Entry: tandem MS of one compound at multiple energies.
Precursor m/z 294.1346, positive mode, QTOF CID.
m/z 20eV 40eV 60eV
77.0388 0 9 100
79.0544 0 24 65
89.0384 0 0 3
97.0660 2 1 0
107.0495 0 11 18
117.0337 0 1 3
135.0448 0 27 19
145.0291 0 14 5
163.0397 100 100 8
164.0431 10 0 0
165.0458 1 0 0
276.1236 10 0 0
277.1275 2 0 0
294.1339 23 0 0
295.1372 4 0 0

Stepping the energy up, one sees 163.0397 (C9H7O3+) lose its lead to 77.0388 (C6H5+).
Adduct	[M+H]+
Formula	C15H19NO5
Smiles	Cc1c(C(=O)O)cccc1C(=O)NCC1(CO)CCOC1
